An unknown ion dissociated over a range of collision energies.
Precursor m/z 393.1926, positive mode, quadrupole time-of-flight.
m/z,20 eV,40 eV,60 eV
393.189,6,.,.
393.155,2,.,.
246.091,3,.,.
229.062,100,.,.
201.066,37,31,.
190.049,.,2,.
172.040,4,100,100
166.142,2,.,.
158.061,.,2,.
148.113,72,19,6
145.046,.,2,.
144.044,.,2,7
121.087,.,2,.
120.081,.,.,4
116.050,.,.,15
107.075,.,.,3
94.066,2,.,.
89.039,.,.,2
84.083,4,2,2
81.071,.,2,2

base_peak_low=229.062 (C12H9N2O3+); base_peak_high=172.040 (C10H6NO2+)
1. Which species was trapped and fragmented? [M+H]+
2. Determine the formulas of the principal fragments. 229.062 C12H9N2O3+, 201.066 C11H9N2O2+, 172.040 C10H6NO2+, 148.113 C10H14N+, 116.050 C8H6N+
3. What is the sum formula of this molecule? C22H24N4O3
4. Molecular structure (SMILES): Cn1cccc1C1CCCCN1C(=O)CNC(=O)c1cnc2ccccc2c1O
